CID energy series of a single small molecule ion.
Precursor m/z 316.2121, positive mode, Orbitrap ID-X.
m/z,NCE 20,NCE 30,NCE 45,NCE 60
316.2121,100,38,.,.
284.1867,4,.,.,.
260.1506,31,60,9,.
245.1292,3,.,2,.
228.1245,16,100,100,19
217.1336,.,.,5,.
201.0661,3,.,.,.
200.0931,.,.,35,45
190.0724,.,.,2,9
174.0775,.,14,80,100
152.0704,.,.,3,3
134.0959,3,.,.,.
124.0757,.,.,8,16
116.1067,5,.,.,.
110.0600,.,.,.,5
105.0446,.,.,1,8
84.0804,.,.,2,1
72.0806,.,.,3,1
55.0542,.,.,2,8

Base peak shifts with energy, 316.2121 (C17H26N5O+) first, then 174.0775 (C8H8N5+) at the top of the ramp.
1. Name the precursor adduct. [M+H]+
2. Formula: C17H25N5O
3. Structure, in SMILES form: COC1CCN(c2nnc(-c3ccccn3)n2CC(C)C)CC1
